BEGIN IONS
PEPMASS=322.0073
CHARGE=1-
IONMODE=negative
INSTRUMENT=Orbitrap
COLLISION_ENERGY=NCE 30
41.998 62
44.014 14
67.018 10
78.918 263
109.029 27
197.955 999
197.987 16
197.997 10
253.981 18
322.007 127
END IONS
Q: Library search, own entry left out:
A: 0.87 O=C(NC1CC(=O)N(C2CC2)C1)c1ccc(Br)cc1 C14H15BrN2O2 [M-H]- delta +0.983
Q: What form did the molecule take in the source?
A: [M-H]-
Q: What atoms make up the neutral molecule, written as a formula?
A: C14H14BrNO3
Q: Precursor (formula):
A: C14H13BrNO3-
Q: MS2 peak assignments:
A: 197.955 C7H5BrNO-; 78.918 Br-; 41.998 CNO-
Q: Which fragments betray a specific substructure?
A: 78.918 = bromide; 41.998 = cyanate
Q: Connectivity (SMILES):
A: O=C(NCCC(O)c1ccoc1)c1cccc(Br)c1
